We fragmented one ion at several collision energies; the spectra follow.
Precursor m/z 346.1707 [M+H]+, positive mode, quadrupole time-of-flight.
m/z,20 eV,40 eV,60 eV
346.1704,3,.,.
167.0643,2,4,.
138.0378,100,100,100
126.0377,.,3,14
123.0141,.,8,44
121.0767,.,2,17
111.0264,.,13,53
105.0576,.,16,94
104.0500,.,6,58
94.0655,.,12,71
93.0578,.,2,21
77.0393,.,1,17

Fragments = 138.0378 C7H8NS+; 126.0377 C6H8NS+; 123.0141 C6H5NS+; 121.0767 C7H9N2+; 105.0576 C7H7N+; 104.0500 C7H6N+; 94.0655 C6H8N+; 93.0578 C6H7N+
Formula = C17H23N5OS
Smiles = n1cc(CNCC2CC(=O)N(C)C2c2cnn(C)c2)sc1C1CC1
